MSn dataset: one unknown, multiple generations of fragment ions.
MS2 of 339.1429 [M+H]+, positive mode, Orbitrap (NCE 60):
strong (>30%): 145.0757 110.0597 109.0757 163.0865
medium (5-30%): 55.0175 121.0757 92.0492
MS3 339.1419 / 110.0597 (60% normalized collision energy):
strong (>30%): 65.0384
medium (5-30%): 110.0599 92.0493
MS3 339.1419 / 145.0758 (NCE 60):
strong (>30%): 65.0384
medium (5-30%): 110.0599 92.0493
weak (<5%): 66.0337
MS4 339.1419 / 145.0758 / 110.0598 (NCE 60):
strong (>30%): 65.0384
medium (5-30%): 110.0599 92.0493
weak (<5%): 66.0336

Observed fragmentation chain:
C16H18F3N4O+, minus C7H9F3N2O gives C9H9N2+
So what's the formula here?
C16H17F3N4O
Connectivity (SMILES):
Cc1ccnc(NC(=O)CCn2nc(C(F)(F)F)cc2C2CC2)c1
